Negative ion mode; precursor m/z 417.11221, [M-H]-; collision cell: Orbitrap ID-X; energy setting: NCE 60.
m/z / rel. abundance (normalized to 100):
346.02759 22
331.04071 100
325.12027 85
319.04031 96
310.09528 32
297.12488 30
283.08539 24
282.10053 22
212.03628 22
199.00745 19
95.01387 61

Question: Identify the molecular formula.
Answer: C20H22N2O6S
Question: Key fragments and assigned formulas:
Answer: 346.02759 C15H10N2O6S-; 331.04071 C15H11N2O5S-; 319.04031 C14H11N2O5S-
Question: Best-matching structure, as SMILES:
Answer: COc1cc(NS(=O)(=O)c2ccc3c(c2)OCCO3)ccc1N1CCCCC1=O
